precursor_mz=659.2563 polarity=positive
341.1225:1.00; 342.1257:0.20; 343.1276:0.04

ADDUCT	[2M+Na]+
FORMULA	C15H18N4O4
INSTRUMENT	Bruker timsTOF Pro 2
COLLISION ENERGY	20 eV
CCS	232.9
